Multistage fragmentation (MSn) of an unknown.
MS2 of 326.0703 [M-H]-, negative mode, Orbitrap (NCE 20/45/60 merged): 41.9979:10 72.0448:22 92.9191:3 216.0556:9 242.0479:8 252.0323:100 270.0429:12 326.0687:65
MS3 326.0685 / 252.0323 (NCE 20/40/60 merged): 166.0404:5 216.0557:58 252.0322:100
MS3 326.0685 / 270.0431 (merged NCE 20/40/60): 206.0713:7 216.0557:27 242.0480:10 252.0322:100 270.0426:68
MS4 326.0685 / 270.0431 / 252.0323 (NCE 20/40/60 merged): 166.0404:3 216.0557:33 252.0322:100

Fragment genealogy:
C17H13ClN3O2-, minus C3H6O2 gives C14H7ClN3-
C17H13ClN3O2-, minus C3H4O gives C14H9ClN3O-, minus H2O gives C14H7ClN3-
1. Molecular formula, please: C17H14ClN3O2
2. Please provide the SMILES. CCC(=O)Nc1ccccc1-c1nc2cc(Cl)ccc2[nH]c1=O
